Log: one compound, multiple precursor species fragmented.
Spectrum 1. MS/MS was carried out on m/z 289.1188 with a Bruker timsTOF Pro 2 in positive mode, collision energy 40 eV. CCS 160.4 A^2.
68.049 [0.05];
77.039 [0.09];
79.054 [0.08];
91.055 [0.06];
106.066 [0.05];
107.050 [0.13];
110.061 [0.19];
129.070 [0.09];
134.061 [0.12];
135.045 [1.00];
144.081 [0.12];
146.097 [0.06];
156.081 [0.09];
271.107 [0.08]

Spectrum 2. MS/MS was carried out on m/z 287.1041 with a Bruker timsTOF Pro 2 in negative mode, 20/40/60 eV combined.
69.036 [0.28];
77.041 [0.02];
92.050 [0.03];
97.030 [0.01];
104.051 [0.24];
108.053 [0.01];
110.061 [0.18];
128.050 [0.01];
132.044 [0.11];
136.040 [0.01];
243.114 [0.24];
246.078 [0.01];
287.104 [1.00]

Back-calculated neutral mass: 288.1115 from 289.1188 as [M+H]+, 288.1114 from 287.1041 as [M-H]-.
- Which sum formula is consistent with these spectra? C15H16N2O4
- Major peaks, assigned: from the [M+H]+ precursor, 135.045 C8H7O2+, 134.061 C8H8NO+, 110.061 C6H8NO+, 107.050 C7H7O+, 77.039 C6H5+
- Proposed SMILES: Cc1noc(C)c1CC(=O)NCc1cccc(C(=O)O)c1
